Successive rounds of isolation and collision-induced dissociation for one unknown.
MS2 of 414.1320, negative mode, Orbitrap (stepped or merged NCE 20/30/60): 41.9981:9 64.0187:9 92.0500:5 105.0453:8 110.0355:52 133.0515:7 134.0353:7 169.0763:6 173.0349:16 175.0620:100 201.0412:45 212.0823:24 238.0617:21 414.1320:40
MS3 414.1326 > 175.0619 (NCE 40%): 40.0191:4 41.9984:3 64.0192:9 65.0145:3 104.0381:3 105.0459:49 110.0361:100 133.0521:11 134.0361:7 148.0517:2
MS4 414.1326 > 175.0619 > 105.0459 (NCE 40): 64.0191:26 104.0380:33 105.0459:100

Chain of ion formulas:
C21H16N7O3- -(C13H9N3O2)-> C8H7N4O- -(C2H2N2O)-> C6H5N2-
Adduct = [M-H]-
Formula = C21H17N7O3
Smiles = Cc1c(C(=O)Nc2cccc(C(=O)Nc3ccncc3)c2)cnn1-c1ccc(=O)[nH]n1
